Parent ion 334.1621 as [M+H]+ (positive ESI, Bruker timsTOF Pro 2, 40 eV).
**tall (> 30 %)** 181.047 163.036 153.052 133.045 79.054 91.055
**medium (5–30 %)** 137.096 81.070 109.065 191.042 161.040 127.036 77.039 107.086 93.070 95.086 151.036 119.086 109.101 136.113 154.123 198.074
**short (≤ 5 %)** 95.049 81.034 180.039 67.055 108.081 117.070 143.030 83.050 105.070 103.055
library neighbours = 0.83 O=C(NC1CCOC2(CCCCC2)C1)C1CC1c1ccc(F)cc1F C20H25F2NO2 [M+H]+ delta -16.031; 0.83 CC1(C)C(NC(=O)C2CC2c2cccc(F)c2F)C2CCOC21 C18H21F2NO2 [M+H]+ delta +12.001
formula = C19H21F2NO2
precursor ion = C19H22F2NO2+
smiles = O=C(NC1C2CCOC2C12CCC2)C1CC1c1cccc(F)c1F
name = 2-(2,3-difluorophenyl)-N-{4-oxaspiro[bicyclo[3.2.0]heptane-6,1'-cyclobutan]-7-yl}cyclopropane-1-carboxamide
